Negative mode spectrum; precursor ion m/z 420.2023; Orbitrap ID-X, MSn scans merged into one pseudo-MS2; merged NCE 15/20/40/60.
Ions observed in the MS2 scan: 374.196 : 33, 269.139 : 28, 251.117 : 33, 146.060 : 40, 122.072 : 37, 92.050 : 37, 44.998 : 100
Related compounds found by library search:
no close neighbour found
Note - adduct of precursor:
[M+HCOO]-
Possible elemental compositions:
C16H30ClN5O3 (+1.0 ppm), C16H29F4NO4 (+2.2 ppm), C22H25N5O (-4.8 ppm); 22 CHNOPSFCl formulas within 5 ppm
What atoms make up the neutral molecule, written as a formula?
C22H25N5O
What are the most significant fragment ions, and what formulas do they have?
374.196 C22H24N5O-, 251.117 C16H15N2O-, 146.060 C9H8NO-, 122.072 C6H8N3-, 92.050 C6H6N-
SMILES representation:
Cc1cc(C)nc(NC(Cc2ccccc2)C(=O)NCCc2ccncc2)n1
